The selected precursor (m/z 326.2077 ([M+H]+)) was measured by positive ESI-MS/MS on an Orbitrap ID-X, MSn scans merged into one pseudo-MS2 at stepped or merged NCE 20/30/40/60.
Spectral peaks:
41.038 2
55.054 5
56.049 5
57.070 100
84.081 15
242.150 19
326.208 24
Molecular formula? C16H27N3O4
Elemental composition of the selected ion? C16H28N3O4+
For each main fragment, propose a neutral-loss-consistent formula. 242.150 C11H20N3O3+, 84.081 C5H10N+, 57.070 C4H9+
Diagnostic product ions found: 84.081 = tetrahydropyridinium (piperidine type), 57.070 = butyl cation
Which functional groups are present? amide; imide; methoxy; urea; piperidine
Suggested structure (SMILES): COCCN1C(=O)CN(C2CCN(C(=O)C(C)(C)C)CC2)C1=O
